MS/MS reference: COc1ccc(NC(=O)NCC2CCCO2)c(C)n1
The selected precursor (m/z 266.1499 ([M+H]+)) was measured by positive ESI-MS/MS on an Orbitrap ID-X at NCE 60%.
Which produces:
| Ion m/z | Intensity | assignment |
| :-: | :-: | :-: |
| 150.0423 | 1.00 | C7H6N2O2+ |
| 165.0658 | 0.90 | C8H9N2O2+ |
| 151.0501 | 0.31 | C7H7N2O2+ |
| 122.0474 | 0.23 | C6H6N2O+ |
| 105.0446 | 0.20 | C6H5N2+ |
| 124.0630 | 0.14 | C6H8N2O+ |
| 78.0337 | 0.05 | C5H4N+ |
| 133.0395 | 0.05 | C7H5N2O+ |
